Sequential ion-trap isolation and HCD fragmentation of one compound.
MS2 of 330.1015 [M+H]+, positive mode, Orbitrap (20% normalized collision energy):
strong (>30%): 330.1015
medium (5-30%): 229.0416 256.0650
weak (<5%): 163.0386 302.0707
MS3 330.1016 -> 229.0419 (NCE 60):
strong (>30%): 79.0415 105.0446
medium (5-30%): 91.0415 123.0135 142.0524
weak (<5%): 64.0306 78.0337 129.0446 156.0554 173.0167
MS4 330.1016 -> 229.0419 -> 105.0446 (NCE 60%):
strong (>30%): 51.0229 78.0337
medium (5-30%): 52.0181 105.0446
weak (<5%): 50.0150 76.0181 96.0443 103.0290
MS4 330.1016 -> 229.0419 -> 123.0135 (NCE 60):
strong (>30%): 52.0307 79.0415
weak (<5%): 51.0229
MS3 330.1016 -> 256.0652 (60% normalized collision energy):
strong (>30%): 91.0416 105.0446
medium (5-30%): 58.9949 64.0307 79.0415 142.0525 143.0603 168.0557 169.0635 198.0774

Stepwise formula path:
C15H16N5O2S+ -(C3H6O2)-> C12H10N5S+
{"formula": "C15H15N5O2S", "smiles": "CCOC(=O)C(C)Sc1ccc2nnc(-c3cccnc3)n2n1"}
